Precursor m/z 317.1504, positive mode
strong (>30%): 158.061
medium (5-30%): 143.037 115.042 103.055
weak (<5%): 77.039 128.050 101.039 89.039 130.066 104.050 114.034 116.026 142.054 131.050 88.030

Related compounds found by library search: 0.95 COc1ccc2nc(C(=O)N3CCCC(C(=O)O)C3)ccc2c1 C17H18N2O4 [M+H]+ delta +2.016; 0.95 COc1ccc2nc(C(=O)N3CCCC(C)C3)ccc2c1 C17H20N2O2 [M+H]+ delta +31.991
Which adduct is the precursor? [M+H]+
Uncharged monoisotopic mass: 316.1423
Elemental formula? C17H20N2O4
Exercise: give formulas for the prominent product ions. 158.061 C10H8NO+; 143.037 C9H5NO+; 115.042 C8H5N+
Any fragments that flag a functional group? 77.039 = phenyl
What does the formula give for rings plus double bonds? 9
Canonical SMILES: COC(=O)C(NC(=O)c1ccc2cc(OC)ccc2n1)C(C)C
Instrument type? Bruker timsTOF Pro 2
CE: 60 eV
Collision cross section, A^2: 178.9
